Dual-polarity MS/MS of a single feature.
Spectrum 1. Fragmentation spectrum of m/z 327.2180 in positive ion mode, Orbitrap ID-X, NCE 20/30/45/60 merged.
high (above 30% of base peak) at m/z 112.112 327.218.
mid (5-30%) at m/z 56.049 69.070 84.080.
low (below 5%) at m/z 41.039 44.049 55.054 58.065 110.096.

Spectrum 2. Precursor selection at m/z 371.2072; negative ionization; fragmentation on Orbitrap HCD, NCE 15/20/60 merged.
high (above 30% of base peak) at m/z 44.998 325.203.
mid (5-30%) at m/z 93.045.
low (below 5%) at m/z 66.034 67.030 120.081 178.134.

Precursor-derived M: 326.2107 from 327.2180 as [M+H]+, 326.2090 from 371.2072 as [M+HCOO]-.
formula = C19H26N4O
fragments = from the [M+HCOO]- precursor, 325.203 C19H25N4O-; 178.134 C10H16N3-; 93.045 C5H5N2-; 67.030 C3H3N2-; 66.034 C4H4N-
smiles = C1CCN(CCn2cc(C(=O)Nc3c(C)cccc3C)cn2)CC1
